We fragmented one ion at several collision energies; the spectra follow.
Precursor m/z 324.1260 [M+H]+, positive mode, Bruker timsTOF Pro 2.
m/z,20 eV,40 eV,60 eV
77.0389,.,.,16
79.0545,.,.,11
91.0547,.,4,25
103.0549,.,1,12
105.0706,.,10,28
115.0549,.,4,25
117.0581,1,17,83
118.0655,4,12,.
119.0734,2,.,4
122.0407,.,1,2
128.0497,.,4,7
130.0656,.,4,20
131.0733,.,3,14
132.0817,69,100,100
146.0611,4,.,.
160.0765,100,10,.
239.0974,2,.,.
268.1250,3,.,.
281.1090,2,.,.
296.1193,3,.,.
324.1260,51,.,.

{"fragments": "160.0765 C10H10NO+, 130.0656 C9H8N+, 118.0655 C8H8N+, 91.0547 C7H7+, 79.0545 C6H7+, 77.0389 C6H5+", "formula": "C17H14FN5O", "smiles": "n1c(-c2cccc(F)c2)nnn1CC(=O)N1CCc2ccccc21", "name": "1-(2,3-dihydro-1H-indol-1-yl)-2-[5-(3-fluorophenyl)-2H-1,2,3,4-tetrazol-2-yl]ethan-1-one"}
